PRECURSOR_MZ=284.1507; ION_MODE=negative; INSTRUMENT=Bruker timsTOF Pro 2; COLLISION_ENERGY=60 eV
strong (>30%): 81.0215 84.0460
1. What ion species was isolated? [M-H]-
2. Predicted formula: C14H23NO5
3. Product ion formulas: 84.0460 C4H6NO-
4. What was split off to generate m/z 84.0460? C10H16O4
5. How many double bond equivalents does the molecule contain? 4
6. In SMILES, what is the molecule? COC(CO)CNC(=O)C12CCC(C(=O)O)(CC1)CC2
